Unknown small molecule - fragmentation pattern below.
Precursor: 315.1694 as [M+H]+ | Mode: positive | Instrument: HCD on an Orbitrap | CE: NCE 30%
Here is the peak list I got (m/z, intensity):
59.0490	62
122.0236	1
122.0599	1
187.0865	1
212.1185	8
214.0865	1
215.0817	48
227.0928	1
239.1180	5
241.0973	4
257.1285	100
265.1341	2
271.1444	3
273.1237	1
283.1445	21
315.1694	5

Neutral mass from [M+H]+: 315.1694 - 1.0073 = 314.1621 Da.
Neutral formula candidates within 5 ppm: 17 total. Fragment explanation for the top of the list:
C8H20F2N8O3 -1.7 ppm, 95%
C11H19FN8O2 +2.0 ppm, 90%
C18H22N2O3 -2.9 ppm, 96%
C9H24FN6O3P -3.3 ppm, 96%
C10H24ClFN6O2 -3.8 ppm, 94%
Tied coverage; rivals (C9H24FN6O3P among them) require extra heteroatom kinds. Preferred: C18H22N2O3, -2.9 ppm, RDBE 9.
My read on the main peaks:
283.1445 C17H19N2O2+, loss of methanol (CH4O)
257.1285 C15H17N2O2+, loss of C3H6O
241.0973 C14H13N2O2+, loss of C4H10O
239.1180 C15H15N2O+, loss of C3H8O2
215.0817 C12H11N2O2+, loss of C6H12O
59.0490 C3H7O+, loss of C15H16N2O2
Solution: N-(2-isopropylphenyl)-2-(2-methoxyethoxy)isonicotinamide (C18H22N2O3), SMILES COCCOc1cc(C(=O)Nc2ccccc2C(C)C)ccn1.
